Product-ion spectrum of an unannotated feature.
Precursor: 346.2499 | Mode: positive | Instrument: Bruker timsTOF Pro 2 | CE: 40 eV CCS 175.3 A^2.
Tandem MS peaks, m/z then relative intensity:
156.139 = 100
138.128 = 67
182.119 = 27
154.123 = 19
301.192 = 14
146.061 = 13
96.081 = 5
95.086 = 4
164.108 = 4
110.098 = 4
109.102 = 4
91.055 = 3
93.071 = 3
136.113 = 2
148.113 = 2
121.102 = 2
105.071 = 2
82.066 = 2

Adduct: [M+H]+
Formula: C20H31N3O2
Groups: tertiary amine, urea, benzene ring, piperidine
Smiles: CN(C)Cc1ccc(CNC(=O)N2CCC(C3CCCO3)CC2)cc1
